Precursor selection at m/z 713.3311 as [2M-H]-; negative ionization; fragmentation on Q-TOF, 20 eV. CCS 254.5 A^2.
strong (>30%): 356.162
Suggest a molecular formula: C19H23N3O4
Fragment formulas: 356.162 C19H22N3O4-
